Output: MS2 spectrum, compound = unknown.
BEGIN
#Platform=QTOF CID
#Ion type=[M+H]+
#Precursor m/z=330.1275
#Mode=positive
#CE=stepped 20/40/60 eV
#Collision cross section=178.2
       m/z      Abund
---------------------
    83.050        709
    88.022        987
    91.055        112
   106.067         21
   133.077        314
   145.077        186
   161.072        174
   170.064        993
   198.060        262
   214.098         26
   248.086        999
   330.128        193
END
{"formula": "C17H19N3O2S", "smiles": "Cc1ccc(-c2noc(C3CSCN3C(=O)C3CCC3)n2)cc1"}
